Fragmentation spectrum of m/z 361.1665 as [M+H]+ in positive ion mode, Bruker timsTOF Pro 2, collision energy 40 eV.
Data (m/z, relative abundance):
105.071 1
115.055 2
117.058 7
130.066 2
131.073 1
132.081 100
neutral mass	360.1586
precursor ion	C21H21N4O2+
formula	C21H20N4O2
groups	amide, aniline nitrogen, benzene ring, pyrimidine
smiles	Cc1cc(Oc2ncccn2)ccc1NC(=O)CN1CCc2ccccc21
name	2-(2,3-dihydro-1H-indol-1-yl)-N-[2-methyl-4-(pyrimidin-2-yloxy)phenyl]acetamide
